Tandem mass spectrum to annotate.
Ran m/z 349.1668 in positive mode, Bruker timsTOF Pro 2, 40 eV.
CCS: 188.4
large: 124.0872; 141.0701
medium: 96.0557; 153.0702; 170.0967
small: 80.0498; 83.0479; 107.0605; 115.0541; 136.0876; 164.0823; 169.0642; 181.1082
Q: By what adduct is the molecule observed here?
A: [M+H]+
Q: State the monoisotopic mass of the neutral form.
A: 348.1586
Q: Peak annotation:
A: 170.0967 C12H12N+, 153.0702 C12H9+, 141.0701 C11H9+, 124.0872 C6H10N3+, 96.0557 C4H6N3+
Q: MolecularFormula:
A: C20H20N4O2
Q: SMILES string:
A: O=C(Cc1cccc2ccccc12)NCC(=O)Nc1cc(C2CC2)n[nH]1
